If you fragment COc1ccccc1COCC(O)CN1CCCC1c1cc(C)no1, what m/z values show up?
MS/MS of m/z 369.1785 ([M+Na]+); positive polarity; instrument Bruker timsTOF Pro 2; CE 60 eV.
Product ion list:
#m/e,Relative
65.0395,5
81.0537,4
84.0810,12
91.0542,100
93.0588,3
93.0712,3
110.0956,3
121.0606,5
121.0637,19
121.0747,5
136.0515,2
157.0459,4
248.9892,2
